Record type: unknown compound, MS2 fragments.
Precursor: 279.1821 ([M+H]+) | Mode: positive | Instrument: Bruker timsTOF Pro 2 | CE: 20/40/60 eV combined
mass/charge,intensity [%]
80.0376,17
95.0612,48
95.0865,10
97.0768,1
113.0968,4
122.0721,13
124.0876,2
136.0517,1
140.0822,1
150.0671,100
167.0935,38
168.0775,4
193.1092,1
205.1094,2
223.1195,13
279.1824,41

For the [M+H]+ case the neutral comes to 279.1821 - 1.0073 = 278.1748 Da.
The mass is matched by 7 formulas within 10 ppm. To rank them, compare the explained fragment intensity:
C14H22N4O2 +2.0 ppm, 100%
C11H23FN4O3 -2.1 ppm, 100%
C12H27N2O3P -4.0 ppm, 93%
Candidate C14H22N4O2 preferred (+2.0 ppm, RDBE 6); candidates such as C11H23FN4O3 achieve the same coverage only with more heteroatom kinds.
Main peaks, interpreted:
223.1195 C10H15N4O2+, loss of C4H8
167.0935 C7H11N4O+, loss of C7H12O
150.0671 C7H8N3O+, loss of C7H15NO
122.0721 C6H8N3+, loss of C8H15NO2
113.0968 C7H13O+, loss of C7H10N4O
95.0865 C7H11+, loss of C7H12N4O2
80.0376 C4H4N2+, loss of C10H19N2O2
Fragment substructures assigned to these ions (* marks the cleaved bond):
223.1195 *OCCC(*)NC(=O)c1cnc(N(C)C)cn1
167.0935 *NC(=O)c1cnc(N(C)C)cn1
150.0671 *C(=O)c1cnc(N(C)C)cn1
122.0721 *c1cnc(N(C)C)cn1
ID: CN(C)c1cnc(C(=O)NC2CCOC(C)(C)C2)cn1  FORMULA: C14H22N4O2
